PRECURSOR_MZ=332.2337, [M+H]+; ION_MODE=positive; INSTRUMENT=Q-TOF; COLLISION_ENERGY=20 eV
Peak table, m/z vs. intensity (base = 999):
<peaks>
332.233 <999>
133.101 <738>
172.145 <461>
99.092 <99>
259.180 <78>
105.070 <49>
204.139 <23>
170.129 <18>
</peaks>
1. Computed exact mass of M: 331.2260
2. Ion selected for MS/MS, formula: C19H30N3O2+
3. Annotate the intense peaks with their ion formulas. 259.180 C16H23N2O+, 172.145 C8H18N3O+, 133.101 C10H13+, 99.092 C5H11N2+
4. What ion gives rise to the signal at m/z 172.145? C8H18N3O+
5. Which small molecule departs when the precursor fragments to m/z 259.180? C3H7NO
6. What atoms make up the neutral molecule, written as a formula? C19H29N3O2
7. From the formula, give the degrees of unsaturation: 7
8. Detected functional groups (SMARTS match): amide; tertiary amine; benzene ring; piperazine
9. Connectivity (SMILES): CCNC(=O)CN1CCN(C(=O)C(C)(C)c2ccccc2C)CC1
